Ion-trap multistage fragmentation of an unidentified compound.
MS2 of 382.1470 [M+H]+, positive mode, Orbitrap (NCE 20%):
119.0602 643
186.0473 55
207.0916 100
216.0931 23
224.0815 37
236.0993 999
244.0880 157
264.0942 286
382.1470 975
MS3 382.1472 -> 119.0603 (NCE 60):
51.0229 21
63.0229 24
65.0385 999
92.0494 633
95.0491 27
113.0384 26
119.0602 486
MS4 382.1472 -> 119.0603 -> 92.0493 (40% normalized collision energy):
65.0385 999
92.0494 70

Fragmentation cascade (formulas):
C20H18F2N5O+ -(C13H11F2N3O)-> C7H7N2+ -(CHN)-> C6H6N+
What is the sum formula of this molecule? C20H17F2N5O
Proposed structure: Cn1ncc(NC(=O)C(c2ccccc2)n2cnc3ccccc32)c1C(F)F
